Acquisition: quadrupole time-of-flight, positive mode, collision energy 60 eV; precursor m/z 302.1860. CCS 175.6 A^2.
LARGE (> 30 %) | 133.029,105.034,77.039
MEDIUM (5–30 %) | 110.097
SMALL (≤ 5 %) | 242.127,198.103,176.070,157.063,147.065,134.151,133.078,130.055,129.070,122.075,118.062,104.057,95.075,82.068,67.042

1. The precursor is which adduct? [M+H]+
2. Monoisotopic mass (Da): 301.1790
3. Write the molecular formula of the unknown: C17H23N3O2
4. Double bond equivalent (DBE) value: 8
5. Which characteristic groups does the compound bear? amide, secondary amine, benzene ring, pyrrolidine
6. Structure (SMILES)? N1CCC(NC(=O)c2cccc3c2OCCNC3)C12CCC2
